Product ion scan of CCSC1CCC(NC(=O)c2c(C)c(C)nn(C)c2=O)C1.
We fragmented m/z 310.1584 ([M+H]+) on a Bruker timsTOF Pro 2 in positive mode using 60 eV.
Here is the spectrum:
| m/z | rel. int. | ion |
|---|---|---|
| 65.039 | 20 | C5H5+ |
| 67.054 | 41 | C5H7+ |
| 80.050 | 78 | C5H6N+ |
| 108.045 | 79 | C6H6NO+ |
| 136.040 | 100 | C7H6NO2+ |
| 137.071 | 49 | C7H9N2O+ |
| 164.083 | 50 | C8H10N3O+ |
| 165.066 | 48 | C8H9N2O2+ |
